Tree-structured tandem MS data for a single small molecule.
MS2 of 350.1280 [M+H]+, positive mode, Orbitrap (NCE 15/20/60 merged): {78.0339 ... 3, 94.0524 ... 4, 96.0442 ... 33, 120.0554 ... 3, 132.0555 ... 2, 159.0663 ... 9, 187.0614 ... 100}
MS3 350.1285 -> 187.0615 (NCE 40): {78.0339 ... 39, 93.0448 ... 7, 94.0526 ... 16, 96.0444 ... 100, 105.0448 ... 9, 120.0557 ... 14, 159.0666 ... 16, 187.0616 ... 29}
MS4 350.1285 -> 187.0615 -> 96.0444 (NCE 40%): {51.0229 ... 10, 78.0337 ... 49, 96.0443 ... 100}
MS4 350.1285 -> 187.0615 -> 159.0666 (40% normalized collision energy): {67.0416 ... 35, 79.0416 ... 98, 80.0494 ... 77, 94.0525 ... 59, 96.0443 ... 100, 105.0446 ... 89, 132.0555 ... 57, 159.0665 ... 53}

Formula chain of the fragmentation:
C15H20N5O3S+ -(C6H13NO2S)-> C9H7N4O+ -(C4HN3)-> C5H6NO+
C15H20N5O3S+ -(C6H13NO2S)-> C9H7N4O+ -(CO)-> C8H7N4+
Q: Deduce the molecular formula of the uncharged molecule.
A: C15H19N5O3S
Q: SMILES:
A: CCN(C(=O)c1cnn(-c2ccccn2)c1N)C1CCS(=O)(=O)C1
